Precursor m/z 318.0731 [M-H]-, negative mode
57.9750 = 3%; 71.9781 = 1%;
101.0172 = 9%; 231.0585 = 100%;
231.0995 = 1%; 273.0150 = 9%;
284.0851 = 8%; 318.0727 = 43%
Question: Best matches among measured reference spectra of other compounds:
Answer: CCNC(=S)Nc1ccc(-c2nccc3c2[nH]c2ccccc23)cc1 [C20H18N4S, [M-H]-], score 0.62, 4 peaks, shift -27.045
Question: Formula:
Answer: C15H17N3OS2
Question: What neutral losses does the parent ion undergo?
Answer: C2H7N (dimethylamine or ethylamine) to 273.0150
Question: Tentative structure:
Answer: CCNC(=S)NNC(=O)c1csc(C)c1-c1ccccc1
Question: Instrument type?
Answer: Orbitrap ID-X
Question: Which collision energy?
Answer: NCE 20
